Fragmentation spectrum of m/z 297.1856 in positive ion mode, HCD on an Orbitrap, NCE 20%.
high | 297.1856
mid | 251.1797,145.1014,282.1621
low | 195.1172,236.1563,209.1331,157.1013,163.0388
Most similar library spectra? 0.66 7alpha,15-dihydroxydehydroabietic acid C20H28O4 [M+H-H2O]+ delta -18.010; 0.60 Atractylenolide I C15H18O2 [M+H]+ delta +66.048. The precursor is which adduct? [M+H-2H2O]+. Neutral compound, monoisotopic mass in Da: 332.1988. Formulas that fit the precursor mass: C11H22F2N10 (-0.7 ppm), C20H28O4 (+2.1 ppm), C18H33FS2 (-4.0 ppm), C8H23F3N10O (-4.2 ppm), C15H29ClN4O2 (+4.7 ppm); 11 CHNOPSFCl formulas within 5 ppm. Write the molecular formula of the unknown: C20H28O4. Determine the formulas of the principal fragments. 282.1621 C19H22O2+; 251.1797 C19H23+; 145.1014 C11H13+.
